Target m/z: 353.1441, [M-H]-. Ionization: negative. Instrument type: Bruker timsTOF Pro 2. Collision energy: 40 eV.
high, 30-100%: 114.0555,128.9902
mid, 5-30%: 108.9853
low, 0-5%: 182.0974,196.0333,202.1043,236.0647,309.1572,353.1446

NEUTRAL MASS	354.1510
CANDIDATE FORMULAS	C18H24ClFN2O2 (+1.0 ppm), C11H21ClF2N8O (+5.3 ppm), C11H18F4N8O (-7.3 ppm), C16H23ClF4N2 (+7.9 ppm), C14H19F5N4O (+9.8 ppm); 64 CHNOPSFCl formulas within 10 ppm
FORMULA	C18H24ClFN2O2
SMILES	CC(C)N1CCC(NC(C(=O)O)C2CC2)C1c1ccc(Cl)c(F)c1
